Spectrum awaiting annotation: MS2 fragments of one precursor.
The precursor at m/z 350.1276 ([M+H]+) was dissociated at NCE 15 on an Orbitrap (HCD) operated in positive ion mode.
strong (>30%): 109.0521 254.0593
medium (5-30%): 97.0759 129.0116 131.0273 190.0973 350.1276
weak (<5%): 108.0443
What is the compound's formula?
C15H19N5O3S
What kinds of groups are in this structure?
sulfonamide; furan; imidazole; pyrazole
Proposed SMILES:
Cc1cc(C)n(C(CNS(=O)(=O)c2cn(C)cn2)c2ccco2)n1
